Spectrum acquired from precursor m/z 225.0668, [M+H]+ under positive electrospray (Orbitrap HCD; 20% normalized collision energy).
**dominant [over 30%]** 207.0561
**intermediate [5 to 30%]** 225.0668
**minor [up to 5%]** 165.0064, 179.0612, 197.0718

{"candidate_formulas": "C8H11F3N2S (+0.1 ppm), C10H9FN2O3 (-0.9 ppm), C6H8N8S (+1.2 ppm), C11H13O3P (-3.2 ppm), C12H13ClO2 (-3.9 ppm); 8 CHNOPSFCl formulas within 5 ppm", "formula": "C10H9FN2O3", "precursor_ion": "C10H10FN2O3+", "fragments": "207.0561 C10H8FN2O2+", "rdbe": "7", "smiles": "O=C(O)c1cc(N2CCNC2=O)ccc1F"}
